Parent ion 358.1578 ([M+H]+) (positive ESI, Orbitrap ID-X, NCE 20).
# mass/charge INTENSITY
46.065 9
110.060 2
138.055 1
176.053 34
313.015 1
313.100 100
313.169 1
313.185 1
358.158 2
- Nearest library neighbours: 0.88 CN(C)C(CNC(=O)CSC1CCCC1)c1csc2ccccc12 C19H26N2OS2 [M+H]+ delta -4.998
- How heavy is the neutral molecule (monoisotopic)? 357.1511
- Top-ranked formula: C19H23N3O2S
- Assign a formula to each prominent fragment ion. 313.100 C17H17N2O2S+; 176.053 C10H10NS+; 46.065 C2H8N+
- Which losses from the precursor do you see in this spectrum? C2H7N (dimethylamine or ethylamine) to 313.100
- List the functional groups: amide; tertiary amine; benzene ring; thiophene
- Best-matching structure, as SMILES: Cc1noc(C)c1CC(=O)NCC(c1csc2ccccc12)N(C)C
